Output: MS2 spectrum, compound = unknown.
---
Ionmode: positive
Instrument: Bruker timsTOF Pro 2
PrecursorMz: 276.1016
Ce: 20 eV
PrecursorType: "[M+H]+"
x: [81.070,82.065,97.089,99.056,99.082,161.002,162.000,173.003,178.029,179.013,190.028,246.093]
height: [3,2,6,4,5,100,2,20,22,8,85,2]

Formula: C10H17N3O4S
Groups: aniline nitrogen, sulfonamide
Smiles: CCC1(CNS(=O)(=O)c2c(N)noc2C)COC1
